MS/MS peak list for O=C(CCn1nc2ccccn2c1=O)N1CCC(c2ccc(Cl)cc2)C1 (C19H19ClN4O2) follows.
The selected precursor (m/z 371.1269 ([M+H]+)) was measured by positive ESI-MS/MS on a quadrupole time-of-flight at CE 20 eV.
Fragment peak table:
strong (>30%): 190.062 236.084 371.128
medium (5-30%): 136.051
Ion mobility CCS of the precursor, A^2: 191.9
